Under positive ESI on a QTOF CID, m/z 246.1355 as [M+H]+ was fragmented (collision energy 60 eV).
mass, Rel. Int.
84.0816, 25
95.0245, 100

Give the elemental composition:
C12H15N5O
Identify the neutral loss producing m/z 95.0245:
C8H13N3
Candidate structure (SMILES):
O=C(c1ccn[nH]1)N1CCCC(n2cccn2)C1
